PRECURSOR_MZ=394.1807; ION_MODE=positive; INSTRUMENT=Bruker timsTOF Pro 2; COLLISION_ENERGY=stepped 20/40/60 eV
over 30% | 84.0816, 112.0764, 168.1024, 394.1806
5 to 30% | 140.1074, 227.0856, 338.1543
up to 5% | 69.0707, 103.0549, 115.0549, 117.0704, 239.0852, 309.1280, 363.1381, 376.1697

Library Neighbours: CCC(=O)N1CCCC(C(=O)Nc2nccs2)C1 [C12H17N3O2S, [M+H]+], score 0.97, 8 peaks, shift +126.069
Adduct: [M+H]+
Candidate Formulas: C19H27N3O4S (+3.0 ppm), C17H24FN7OS (-3.3 ppm), C13H30Cl2FN5O3 (+6.2 ppm); 90 CHNOPSFCl formulas within 10 ppm
Formula: C19H27N3O4S
Fragments: 168.1024 C9H14NO2+, 112.0764 C6H10NO+, 84.0816 C5H10N+
Diagnostic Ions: 84.0816 = tetrahydropyridinium (piperidine type)
Groups: amide, sulfonamide, benzene ring, piperidine
Smiles: CCC(=O)N1CCCC(C(=O)N2CCc3c(cccc3S(=O)(=O)NC)C2)C1
